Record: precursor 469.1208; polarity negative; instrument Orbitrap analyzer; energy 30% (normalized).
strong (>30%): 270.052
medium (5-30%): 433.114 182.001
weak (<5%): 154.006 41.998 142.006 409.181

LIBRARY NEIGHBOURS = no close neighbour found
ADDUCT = [M+Cl]-
CANDIDATE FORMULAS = C17H29ClF2O8 (-1.2 ppm), C21H24ClFN4O3 (-1.6 ppm), C11H27FN8O5S2 (-3.7 ppm), C22H19F5N4 (-3.7 ppm), C23H27ClO6 (+4.1 ppm); 108 CHNOPSFCl formulas within 5 ppm
FORMULA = C21H24ClFN4O3
RDBE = 11
CLASS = Benzene and substituted derivatives / N-phenylureas
SMILES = O=C(N)Nc1cc(Cl)ccc1OCC(=O)N1CCN(Cc2ccc(F)cc2)CC1C
